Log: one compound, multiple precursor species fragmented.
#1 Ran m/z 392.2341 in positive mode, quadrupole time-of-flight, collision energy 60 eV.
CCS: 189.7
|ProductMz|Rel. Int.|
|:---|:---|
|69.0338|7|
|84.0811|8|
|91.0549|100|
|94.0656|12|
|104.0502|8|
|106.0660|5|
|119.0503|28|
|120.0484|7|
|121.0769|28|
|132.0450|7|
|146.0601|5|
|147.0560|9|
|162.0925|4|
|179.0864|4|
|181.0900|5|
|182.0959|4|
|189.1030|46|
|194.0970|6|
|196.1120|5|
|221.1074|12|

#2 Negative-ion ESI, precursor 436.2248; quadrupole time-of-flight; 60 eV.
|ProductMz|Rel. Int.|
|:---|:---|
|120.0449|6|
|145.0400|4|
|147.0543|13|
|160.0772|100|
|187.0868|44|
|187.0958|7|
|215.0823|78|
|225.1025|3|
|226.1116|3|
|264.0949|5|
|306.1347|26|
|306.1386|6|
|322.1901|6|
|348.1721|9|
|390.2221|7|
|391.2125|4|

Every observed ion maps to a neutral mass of 391.2268 from 392.2341 as [M+H]+, 391.2266 from 436.2248 as [M+HCOO]-.
Q: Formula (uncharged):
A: C24H29N3O2
Q: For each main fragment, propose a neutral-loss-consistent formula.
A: from the [M+H]+ precursor, 189.1030 C11H13N2O+, 121.0769 C7H9N2+, 119.0503 C8H7O+, 94.0656 C6H8N+, 91.0549 C7H7+
Q: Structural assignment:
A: O=C(NCc1cccc(NC(=O)C2CC2)c1)c1ccc(CN2CCCCC2)cc1
